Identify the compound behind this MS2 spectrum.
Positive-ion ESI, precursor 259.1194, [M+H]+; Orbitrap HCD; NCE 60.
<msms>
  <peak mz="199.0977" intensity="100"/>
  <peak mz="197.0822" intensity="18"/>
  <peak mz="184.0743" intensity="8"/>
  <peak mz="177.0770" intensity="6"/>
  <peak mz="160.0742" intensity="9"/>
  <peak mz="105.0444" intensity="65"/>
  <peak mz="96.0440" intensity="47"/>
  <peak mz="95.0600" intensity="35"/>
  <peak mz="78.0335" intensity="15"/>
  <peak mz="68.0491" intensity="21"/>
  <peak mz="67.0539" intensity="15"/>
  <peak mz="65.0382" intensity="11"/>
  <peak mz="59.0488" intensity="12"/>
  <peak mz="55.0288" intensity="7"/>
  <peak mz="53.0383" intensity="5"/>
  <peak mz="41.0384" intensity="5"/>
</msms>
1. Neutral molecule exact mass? 258.1117
2. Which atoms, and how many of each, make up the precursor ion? C13H15N4O2+
3. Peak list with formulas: 199.0977 C11H11N4+, 197.0822 C11H9N4+, 105.0444 C6H5N2+, 78.0335 C5H4N+, 67.0539 C5H7+
4. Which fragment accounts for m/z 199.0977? C11H11N4+
5. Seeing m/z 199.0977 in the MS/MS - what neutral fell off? C2H4O2
6. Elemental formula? C13H14N4O2
7. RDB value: 9
8. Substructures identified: ester, methoxy, pyridine
9. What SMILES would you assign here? COC(=O)C1CCn2c(nnc2-c2cccnc2)C1
